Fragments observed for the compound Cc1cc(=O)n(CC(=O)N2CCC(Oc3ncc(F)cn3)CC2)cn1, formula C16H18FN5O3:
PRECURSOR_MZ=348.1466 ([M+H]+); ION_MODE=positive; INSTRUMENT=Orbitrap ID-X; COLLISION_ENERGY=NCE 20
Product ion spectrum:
Intense (above 30% of base peak): m/z 151.050 [C7H7N2O2+]
Moderate (5-30%): m/z 84.081 [C5H10N+] 198.104 [C9H13FN3O+] 234.124 [C12H16N3O2+]
Faint (below 5%): m/z 115.030 [C4H4FN2O+] 348.145
